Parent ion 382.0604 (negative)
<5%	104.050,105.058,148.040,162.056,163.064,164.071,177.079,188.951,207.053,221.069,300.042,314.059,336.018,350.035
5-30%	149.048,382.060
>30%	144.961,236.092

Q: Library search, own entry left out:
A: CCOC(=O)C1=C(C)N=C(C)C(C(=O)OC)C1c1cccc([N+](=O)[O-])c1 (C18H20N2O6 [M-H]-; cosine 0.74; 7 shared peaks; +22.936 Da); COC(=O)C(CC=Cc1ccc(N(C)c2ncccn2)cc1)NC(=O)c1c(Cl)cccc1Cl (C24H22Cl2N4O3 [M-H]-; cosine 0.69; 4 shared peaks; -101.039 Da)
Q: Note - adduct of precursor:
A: [M-H]-
Q: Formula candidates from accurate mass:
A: C16H17NO8S (+0.5 ppm), C14H17ClF3N3O2S (-1.4 ppm), C18H19Cl2NO4 (-3.8 ppm), C14H23Cl2N3OS2 (+4.5 ppm); 81 CHNOPSFCl formulas within 5 ppm
Q: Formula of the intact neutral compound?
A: C18H19Cl2NO4
Q: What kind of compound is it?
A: Hydropyridines
Q: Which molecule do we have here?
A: felodipine
Q: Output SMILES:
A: N1C(C)=C(C(=O)OC)C(c2cccc(Cl)c2Cl)C(C(=O)OCC)=C1C
Q: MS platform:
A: Orbitrap ID-X, MSn scans merged into one pseudo-MS2
Q: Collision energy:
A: stepped or merged NCE 15/20/40/60
